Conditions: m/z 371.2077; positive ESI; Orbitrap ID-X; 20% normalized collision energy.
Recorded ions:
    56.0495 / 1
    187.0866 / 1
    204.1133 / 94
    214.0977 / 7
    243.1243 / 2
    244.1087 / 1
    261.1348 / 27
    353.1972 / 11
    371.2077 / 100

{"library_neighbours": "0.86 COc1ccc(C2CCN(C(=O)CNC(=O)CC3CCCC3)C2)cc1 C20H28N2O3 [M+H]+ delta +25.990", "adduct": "[M+H]+", "candidate_formulas": "C20H26N4O3 (-0.2 ppm), C11H28FN8O3P (-0.5 ppm), C15H27ClN8O (+2.1 ppm), C13H32ClN6O2P (-2.3 ppm), C17H33ClF2N2S (-4.5 ppm); 27 CHNOPSFCl formulas within 5 ppm", "formula": "C20H26N4O3", "rdbe": "10", "smiles": "C1CCCC(C(=O)NCC(=O)Nc2c(C)n(C)n(-c3ccccc3)c2=O)C1"}
